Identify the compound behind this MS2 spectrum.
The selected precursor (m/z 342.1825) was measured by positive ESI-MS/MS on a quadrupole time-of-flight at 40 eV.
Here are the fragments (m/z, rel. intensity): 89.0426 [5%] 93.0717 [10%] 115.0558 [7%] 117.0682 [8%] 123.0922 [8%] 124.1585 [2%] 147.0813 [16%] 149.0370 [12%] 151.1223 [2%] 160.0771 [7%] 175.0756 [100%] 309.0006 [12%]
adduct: [M+H]+
formula: C19H23N3O3
smiles: COc1ccc(C(=O)NC2CCOC2c2cnn(C)c2)cc1C1CC1
name: 3-cyclopropyl-4-methoxy-N-[(2R,3S)-2-(1-methyl-1H-pyrazol-4-yl)oxolan-3-yl]benzamide
